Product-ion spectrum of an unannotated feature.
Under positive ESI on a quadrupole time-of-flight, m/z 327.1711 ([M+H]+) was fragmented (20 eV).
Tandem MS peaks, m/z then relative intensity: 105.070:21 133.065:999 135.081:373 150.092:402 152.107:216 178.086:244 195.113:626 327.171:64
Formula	C19H22N2O3
Smiles	COc1ccccc1CCNC(=O)NC1c2ccccc2CC1O
Name	3-[(1S,2R)-2-hydroxy-2,3-dihydro-1H-inden-1-yl]-1-[2-(2-methoxyphenyl)ethyl]urea
